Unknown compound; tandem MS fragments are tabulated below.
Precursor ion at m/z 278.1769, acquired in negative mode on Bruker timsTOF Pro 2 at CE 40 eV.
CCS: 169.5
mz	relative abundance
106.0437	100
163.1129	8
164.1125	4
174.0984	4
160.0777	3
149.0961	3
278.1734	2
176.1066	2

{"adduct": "[M-H]-", "formula": "C16H25NO3", "smiles": "CC(C)COc1cccc(CNC(C(=O)O)C(C)C)c1"}
